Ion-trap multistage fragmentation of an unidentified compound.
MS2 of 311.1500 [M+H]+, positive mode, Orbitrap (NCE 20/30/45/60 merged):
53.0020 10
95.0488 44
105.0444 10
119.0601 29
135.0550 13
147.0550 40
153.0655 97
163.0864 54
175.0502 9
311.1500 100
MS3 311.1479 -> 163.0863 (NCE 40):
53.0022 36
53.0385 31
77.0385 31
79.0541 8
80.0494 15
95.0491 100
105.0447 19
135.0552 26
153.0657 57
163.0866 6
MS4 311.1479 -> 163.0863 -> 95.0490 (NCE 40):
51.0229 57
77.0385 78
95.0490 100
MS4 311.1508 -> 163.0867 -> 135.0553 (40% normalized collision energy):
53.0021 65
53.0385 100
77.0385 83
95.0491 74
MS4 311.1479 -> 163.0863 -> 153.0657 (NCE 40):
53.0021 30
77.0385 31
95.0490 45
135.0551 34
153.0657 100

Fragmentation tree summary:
C17H19N4O2+ -(C8H8N2O)-> C9H11N2O+ -(C2H4)-> C7H7N2O+
Question: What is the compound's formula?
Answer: C17H18N4O2
Question: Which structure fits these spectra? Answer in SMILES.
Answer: CCn1nc(C2CC2)cc1C(=O)N1CC(=O)Nc2ccccc21
